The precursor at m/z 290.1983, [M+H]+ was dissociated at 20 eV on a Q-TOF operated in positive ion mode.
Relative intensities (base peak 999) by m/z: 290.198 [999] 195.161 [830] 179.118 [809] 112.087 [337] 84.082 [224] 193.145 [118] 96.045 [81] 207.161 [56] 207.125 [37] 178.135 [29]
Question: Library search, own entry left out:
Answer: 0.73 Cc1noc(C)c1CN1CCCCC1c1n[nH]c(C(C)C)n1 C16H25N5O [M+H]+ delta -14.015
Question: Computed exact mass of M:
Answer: 289.1903
Question: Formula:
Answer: C15H23N5O
Question: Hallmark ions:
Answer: 84.082 = tetrahydropyridinium (piperidine type)
Question: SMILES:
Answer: Cc1oncc1CN1CCCCC1c1n[nH]c(C(C)C)n1
Question: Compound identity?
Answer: 1-[(5-methyl-1,2-oxazol-4-yl)methyl]-2-[5-(propan-2-yl)-1H-1,2,4-triazol-3-yl]piperidine
